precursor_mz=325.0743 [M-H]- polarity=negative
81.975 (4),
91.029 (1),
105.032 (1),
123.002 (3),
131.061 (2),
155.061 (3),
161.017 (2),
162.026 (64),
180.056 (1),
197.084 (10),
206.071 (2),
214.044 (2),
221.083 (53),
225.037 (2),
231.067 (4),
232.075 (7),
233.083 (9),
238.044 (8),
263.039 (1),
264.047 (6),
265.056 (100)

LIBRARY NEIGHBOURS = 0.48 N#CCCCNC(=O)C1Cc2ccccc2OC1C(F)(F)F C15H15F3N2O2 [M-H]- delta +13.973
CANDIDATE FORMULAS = C14H13F3N4S (+0.8 ppm), C10H18F4O5S (+1.4 ppm), C15H18O6S (-2.6 ppm), C8H16ClFN8OS (-7.5 ppm), C10H20Cl2N6S (-9.6 ppm); 79 CHNOPSFCl formulas within 10 ppm
FORMULA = C14H13F3N4S
FRAGMENTS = 265.056 C14H9N4S-, 238.044 C13H8N3S-
RDBE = 9
SMILES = c1(CSc2nc3cc(C)ccc3[nH]2)nccn1CC(F)(F)F
NAME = 5-methyl-2-({[1-(2,2,2-trifluoroethyl)-1H-imidazol-2-yl]methyl}sulfanyl)-1H-1,3-benzodiazole
INSTRUMENT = Bruker timsTOF Pro 2
COLLISION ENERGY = 40 eV
CCS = 178.2
